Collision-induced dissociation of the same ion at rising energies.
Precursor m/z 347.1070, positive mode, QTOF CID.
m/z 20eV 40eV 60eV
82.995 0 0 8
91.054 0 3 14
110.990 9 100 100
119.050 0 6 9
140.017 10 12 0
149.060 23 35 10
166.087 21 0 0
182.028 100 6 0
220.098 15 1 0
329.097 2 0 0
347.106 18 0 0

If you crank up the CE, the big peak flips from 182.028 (C8H8NO2S+) to 110.990 (C5H3OS+).
adduct	[M+H]+
fragments	220.098 C12H14NO3+; 182.028 C8H8NO2S+; 166.087 C9H12NO2+; 149.060 C9H9O2+; 140.017 C6H6NOS+; 110.990 C5H3OS+; 91.054 C7H7+
formula	C17H18N2O4S
smiles	O=C(CCNC(=O)c1ccsc1)NCCc1ccc2c(c1)OCO2
